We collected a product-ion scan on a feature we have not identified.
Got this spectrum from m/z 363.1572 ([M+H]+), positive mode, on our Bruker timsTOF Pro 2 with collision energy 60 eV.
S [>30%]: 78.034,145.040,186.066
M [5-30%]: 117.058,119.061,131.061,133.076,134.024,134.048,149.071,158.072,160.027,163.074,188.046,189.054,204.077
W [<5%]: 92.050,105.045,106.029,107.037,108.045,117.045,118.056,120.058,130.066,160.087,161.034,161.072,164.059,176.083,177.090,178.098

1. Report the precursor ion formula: C19H19N6O2+
2. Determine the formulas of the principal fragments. 204.077 C10H10N3O2+, 186.066 C10H8N3O+, 149.071 C8H9N2O+, 145.040 C8H5N2O+, 133.076 C8H9N2+, 131.061 C8H7N2+, 119.061 C7H7N2+, 78.034 C5H4N+
3. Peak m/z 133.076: C8H9N2+
4. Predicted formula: C19H18N6O2
5. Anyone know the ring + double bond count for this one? 14
6. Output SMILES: Cc1c(C(=O)Nc2ccc3oc(N(C)C)nc3c2)cnn1-c1ccccn1
